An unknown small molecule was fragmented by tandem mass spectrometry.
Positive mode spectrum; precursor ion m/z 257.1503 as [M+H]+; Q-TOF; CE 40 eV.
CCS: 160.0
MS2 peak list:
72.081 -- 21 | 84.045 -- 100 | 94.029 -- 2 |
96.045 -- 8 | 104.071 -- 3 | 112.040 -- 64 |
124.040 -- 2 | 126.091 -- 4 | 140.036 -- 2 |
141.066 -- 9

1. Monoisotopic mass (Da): 256.1423
2. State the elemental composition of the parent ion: C12H21N2O4+
3. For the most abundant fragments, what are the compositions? 141.066 C6H9N2O2+, 126.091 C7H12NO+, 112.040 C5H6NO2+, 96.045 C5H6NO+, 84.045 C4H6NO+, 72.081 C4H10N+
4. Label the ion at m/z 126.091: C7H12NO+
5. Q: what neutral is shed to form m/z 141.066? C6H12O2
6. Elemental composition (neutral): C12H20N2O4
7. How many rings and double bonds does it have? 4
8. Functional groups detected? ester, amide, lactam
9. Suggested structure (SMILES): CCOC(=O)CNC(=O)C1CC(=O)N(C(C)C)C1
